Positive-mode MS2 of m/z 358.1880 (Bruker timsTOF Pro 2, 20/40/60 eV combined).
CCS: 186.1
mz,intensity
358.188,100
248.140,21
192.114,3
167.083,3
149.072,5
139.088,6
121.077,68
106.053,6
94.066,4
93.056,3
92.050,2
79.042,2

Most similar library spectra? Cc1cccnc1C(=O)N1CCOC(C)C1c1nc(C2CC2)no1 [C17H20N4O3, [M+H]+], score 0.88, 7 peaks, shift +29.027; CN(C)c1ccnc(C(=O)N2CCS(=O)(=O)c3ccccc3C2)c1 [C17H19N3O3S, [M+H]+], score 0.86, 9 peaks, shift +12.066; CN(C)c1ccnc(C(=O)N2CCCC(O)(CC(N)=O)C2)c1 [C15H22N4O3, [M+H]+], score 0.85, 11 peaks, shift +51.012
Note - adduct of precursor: [M+H]+
Which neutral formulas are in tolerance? C15H24FN5O4 (-1.4 ppm), C18H23N5O3 (+1.8 ppm), C13H29FN3O5P (-6.1 ppm); 46 CHNOPSFCl formulas within 10 ppm
Elemental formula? C18H23N5O3
Which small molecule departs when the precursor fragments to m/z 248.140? C5H6N2O
Structure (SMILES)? CC1OCCN(C(=O)c2cc(N(C)C)ccn2)C1c1nc(C2CC2)no1
